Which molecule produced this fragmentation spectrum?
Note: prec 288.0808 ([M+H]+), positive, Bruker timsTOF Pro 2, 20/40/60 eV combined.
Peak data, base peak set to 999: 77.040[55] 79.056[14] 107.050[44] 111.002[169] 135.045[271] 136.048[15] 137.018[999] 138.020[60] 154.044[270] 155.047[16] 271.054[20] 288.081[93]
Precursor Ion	C14H14N3O2S+
Fragments	154.044 C6H8N3S+, 137.018 C6H5N2S+, 135.045 C8H7O2+, 107.050 C7H7O+, 77.040 C6H5+
Diagnostic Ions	77.040 = phenyl
Formula	C14H13N3O2S
Rdbe	10
Smiles	Cc1ccc(C(=O)NCc2cn3ccsc3n2)c(O)c1
